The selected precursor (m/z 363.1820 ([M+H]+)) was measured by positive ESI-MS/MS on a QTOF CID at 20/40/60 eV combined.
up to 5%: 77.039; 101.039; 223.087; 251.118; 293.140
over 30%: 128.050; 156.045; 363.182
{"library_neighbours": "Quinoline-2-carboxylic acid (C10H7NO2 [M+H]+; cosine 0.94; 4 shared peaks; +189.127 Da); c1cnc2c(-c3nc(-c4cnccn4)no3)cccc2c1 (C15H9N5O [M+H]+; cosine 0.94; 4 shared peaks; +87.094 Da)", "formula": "C21H22N4O2", "precursor_ion": "C21H23N4O2+", "fragments": "293.140 C17H17N4O+, 156.045 C10H6NO+, 128.050 C9H6N+", "smiles": "CC(C)c1nnc(C23CCC2CCN3C(=O)c2cncc3ccccc23)o1", "name": "rac-4-[(1R,5R)-1-[5-(propan-2-yl)-1,3,4-oxadiazol-2-yl]-2-azabicyclo[3.2.0]heptane-2-carbonyl]isoquinoline"}
